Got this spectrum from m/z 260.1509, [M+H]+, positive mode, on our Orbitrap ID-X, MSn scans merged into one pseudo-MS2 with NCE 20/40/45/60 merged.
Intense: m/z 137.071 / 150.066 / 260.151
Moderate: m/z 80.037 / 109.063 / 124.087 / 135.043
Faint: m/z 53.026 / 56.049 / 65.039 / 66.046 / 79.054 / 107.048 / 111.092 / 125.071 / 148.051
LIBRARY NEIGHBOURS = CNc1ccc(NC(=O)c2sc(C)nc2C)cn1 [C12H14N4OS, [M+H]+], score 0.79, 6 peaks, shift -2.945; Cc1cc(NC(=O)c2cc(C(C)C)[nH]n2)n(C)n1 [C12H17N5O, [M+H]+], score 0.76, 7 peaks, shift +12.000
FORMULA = C13H17N5O
PRECURSOR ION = C13H18N5O+
FRAGMENTS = 150.066 C7H8N3O+; 137.071 C7H9N2O+; 135.043 C6H5N3O+; 124.087 C6H10N3+; 109.063 C5H7N3+
SMILES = CNc1ccc(NC(=O)c2c(C)nn(C)c2C)cn1
